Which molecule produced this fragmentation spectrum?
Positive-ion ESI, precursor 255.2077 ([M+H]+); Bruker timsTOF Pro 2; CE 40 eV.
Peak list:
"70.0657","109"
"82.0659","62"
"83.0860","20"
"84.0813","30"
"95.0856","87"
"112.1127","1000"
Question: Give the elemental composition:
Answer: C14H26N2O2
Question: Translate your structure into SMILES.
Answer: CC(C)(O)CN(C(=O)NC1CCC1(C)C)C1CC1
